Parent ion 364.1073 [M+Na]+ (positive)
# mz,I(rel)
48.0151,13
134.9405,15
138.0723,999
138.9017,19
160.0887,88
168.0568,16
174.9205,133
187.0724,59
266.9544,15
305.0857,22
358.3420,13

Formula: C18H16FN3O3
Smiles: Cc1cc(NCc2noc(C3COc4ccccc4O3)n2)ccc1F
Instrument: Bruker timsTOF Pro 2
Collision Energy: 40 eV
Ccs: 240.8
